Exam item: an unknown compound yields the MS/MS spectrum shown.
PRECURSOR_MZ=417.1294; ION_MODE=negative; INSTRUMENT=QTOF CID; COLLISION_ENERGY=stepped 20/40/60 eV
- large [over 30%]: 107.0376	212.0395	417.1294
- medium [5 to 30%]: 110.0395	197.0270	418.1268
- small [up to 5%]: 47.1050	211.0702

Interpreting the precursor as [M-H]- gives M = 417.1294 + 1.0073, i.e. 418.1367 Da.
Mass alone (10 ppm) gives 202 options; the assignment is C21H23FN2O4S, error +1.0 ppm, RDBE 11.
Which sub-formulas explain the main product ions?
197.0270 C9H9O3S-, loss of C12H13FN2O
110.0395 C6H5FN-, loss of C15H17NO4S
107.0376 C6H5NO-, loss of C15H17FNO3S
Substructures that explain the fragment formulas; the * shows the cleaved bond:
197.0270 *S(=O)(=O)c1ccc(OC2CC2)cc1
110.0395 *Nc1ccc(F)cc1
The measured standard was 1-(4-cyclopropoxybenzenesulfonyl)-N-(4-fluorophenyl)piperidine-4-carboxamide (C21H23FN2O4S), SMILES C(=O)(Nc1ccc(F)cc1)C1CCN(S(=O)(=O)c2ccc(OC3CC3)cc2)CC1.
